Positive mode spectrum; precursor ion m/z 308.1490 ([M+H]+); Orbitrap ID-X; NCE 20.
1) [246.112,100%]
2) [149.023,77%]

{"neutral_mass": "307.1420", "candidate_formulas": "C16H21NO5 (-0.8 ppm), C9H21N7O3S (-3.0 ppm), C17H22FNOS (+3.6 ppm), C9H18F5N5O (-4.6 ppm), C7H20F3N7OS (+4.9 ppm); 13 CHNOPSFCl formulas within 5 ppm", "formula": "C16H21NO5", "fragments": "246.112 C14H16NO3+, 149.023 C8H5O3+", "smiles": "O=C(NCC1(OCCO)CCCC1)c1ccc2c(c1)OCO2"}
